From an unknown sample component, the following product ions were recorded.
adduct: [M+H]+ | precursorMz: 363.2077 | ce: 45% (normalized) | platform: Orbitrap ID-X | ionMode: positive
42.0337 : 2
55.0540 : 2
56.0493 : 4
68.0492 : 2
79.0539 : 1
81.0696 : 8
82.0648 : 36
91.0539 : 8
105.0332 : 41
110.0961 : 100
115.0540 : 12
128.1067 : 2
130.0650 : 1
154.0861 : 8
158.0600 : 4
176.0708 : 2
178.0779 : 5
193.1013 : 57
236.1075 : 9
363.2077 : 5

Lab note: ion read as [M+H]+, so M = 363.2077 - 1.0073 = 362.2004 Da.
There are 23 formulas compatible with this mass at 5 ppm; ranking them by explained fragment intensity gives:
C23H26N2O2 +2.7 ppm, 100%
C14H28FN6O2P +2.4 ppm, 94%
C13H24F2N8O2 +3.9 ppm, 89%
C13H27FN8OS -2.3 ppm, 87%
C16H26N8S +0.9 ppm, 79%
Fragment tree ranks C23H26N2O2 first (+2.7 ppm, RDBE 12).
Diagnostic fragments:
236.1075 C16H14NO+, loss of C7H13NO
193.1013 C15H13+, loss of C8H14N2O2
154.0861 C8H12NO2+, loss of C15H15N
115.0540 C9H7+, loss of C14H20N2O2
110.0961 C7H12N+, loss of C16H15NO2
82.0648 C5H8N+, loss of C18H19NO2
81.0696 C6H9+, loss of C17H18N2O2
Top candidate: Solifenacin, C23H26N2O2, SMILES O=C(OC1CN2CCC1CC2)N1CCc2ccccc2C1c1ccccc1
Predicted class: Tetrahydroisoquinolines / 1-phenyltetrahydroisoquinolines
